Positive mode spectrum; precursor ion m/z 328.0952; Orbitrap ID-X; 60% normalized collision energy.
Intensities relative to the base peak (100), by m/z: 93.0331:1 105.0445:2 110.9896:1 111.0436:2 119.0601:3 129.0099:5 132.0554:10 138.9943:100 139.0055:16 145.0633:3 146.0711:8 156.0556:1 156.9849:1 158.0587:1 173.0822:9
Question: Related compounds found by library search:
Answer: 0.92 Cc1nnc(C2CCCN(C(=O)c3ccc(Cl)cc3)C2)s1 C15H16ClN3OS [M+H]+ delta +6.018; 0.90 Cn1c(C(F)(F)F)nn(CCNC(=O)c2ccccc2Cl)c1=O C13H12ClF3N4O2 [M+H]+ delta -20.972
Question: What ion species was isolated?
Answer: [M+H]+
Question: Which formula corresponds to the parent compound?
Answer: C16H14ClN5O
Question: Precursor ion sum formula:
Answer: C16H15ClN5O+
Question: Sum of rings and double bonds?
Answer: 12
Question: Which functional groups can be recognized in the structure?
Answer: amide, benzene ring, pyrazole, aryl chloride
Question: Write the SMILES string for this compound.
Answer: c1cnc(-c2cnn(C)c2)c(CNC(=O)c2ccccc2Cl)n1
